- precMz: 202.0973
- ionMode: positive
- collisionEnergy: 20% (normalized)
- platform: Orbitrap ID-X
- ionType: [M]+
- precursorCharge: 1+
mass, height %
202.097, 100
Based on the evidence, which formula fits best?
C11H12N3O+
Compound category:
Pyridazines and derivatives
Anyone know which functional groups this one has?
methoxy; benzene ring
Inferred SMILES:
COc1cc(N)cn[n+]1-c1ccccc1
Compound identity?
amezinium
